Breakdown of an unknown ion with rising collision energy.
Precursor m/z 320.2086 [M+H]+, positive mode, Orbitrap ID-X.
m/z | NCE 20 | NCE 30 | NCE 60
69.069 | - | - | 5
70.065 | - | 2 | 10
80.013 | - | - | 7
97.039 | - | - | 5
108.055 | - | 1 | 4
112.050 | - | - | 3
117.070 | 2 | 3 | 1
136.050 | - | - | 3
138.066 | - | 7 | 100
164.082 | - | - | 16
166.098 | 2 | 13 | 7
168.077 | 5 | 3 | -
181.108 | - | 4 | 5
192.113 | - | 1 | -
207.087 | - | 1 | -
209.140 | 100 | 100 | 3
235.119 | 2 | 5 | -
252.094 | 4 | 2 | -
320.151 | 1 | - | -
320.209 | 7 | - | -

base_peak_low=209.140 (C10H17N4O+); base_peak_high=138.066 (C6H8N3O+)
1. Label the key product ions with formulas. 209.140 C10H17N4O+, 166.098 C8H12N3O+, 164.082 C8H10N3O+, 138.066 C6H8N3O+
2. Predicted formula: C16H25N5O2
3. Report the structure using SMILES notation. CCOc1ccc(N2CCN(C(=O)NC3CCCC3)CC2)nn1
